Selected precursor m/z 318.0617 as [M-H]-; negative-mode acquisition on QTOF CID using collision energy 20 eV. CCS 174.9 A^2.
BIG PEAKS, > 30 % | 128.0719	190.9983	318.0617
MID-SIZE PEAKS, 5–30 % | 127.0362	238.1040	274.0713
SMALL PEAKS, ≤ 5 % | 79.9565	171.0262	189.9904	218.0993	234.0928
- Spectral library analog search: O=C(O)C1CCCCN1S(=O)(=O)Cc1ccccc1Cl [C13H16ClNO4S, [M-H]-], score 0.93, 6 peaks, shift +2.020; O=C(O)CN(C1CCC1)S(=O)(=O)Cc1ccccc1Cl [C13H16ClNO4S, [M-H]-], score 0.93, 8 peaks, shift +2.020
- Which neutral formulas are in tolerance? C13H15F2NO4S (0.0 ppm), C9H14N5O6P (+2.5 ppm), C10H13F4NO6 (+3.4 ppm), C11H18ClF3NO2P (-8.2 ppm); 65 CHNOPSFCl formulas within 10 ppm
- Proposed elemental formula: C13H15F2NO4S
- Neutral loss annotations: CO2 (carbon dioxide) to 274.0713
- Tentative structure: O=C(O)CN(C1CCC1)S(=O)(=O)Cc1ccc(F)cc1F
